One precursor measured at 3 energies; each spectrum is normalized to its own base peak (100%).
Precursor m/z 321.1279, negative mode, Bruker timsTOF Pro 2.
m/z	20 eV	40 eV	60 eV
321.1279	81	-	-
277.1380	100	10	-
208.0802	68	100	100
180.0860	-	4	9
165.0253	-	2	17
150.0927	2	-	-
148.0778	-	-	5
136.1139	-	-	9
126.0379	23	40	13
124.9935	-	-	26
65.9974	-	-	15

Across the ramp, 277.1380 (C15H21N2OS-) is the base peak at the low end and 208.0802 (C11H14NOS-) at the high end.
What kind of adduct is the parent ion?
[M-H]-
Which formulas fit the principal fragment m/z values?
277.1380 C15H21N2OS-, 208.0802 C11H14NOS-, 165.0253 C8H7NOS-, 126.0379 C6H8NS-, 124.9935 C5H3NOS-, 65.9974 C3NO-
Suggest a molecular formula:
C16H22N2O3S
Tentative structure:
CCCc1ncc(C(=O)N2C(C(=O)O)CC3CCCCC32)s1
